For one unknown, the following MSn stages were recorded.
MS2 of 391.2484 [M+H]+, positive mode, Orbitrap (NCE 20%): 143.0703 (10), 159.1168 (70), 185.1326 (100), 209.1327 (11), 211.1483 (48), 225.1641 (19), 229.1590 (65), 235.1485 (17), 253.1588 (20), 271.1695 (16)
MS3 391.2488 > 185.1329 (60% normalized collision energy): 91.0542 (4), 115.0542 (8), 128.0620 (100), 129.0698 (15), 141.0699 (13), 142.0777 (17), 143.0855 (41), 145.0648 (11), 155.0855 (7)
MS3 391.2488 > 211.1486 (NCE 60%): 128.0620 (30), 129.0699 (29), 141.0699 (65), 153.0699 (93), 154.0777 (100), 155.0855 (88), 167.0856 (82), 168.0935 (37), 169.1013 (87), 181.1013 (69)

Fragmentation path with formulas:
C23H35O5+ -(C9H18O5)-> C14H17+
C23H35O5+ -(C7H16O5)-> C16H19+
{"formula": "C23H34O5", "np_class": "Polyketides > Cyclic polyketides", "smiles": "CCC(C)C(=O)OC1CCC=C2C=CC(C)C(CCC3CC(O)CC(=O)O3)C21", "name": "Mevastatin", "main_genus": "Penicillium"}
